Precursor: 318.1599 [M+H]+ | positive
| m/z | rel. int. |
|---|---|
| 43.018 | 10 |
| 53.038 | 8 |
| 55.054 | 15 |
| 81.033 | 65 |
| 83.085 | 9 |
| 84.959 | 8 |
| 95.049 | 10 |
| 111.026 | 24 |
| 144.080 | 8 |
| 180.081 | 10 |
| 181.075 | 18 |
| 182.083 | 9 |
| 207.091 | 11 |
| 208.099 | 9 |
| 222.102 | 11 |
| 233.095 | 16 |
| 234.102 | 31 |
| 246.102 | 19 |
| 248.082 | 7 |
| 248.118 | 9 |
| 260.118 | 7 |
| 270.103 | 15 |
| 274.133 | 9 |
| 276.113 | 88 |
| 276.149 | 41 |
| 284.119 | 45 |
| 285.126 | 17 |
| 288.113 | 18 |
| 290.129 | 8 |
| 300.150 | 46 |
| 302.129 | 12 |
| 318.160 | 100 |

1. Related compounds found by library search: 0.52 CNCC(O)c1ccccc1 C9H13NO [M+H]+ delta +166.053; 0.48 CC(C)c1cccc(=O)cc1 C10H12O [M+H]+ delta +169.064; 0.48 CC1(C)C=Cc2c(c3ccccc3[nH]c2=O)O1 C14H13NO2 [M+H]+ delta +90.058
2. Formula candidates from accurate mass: C20H19N3O (-0.6 ppm), C14H24ClF4N (-2.3 ppm), C10H25FN3O5P (+3.3 ppm); 15 CHNOPSFCl formulas within 5 ppm
3. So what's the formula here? C20H19N3O
4. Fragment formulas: 300.150 C20H18N3+, 276.113 C17H14N3O+, 81.033 C5H5O+
5. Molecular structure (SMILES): C1(=O)CC(C)(C)Cc2nn(-c3ccccc3)c(-c3cccnc3)c21
6. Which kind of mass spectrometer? Orbitrap ID-X
7. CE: 60% (normalized)
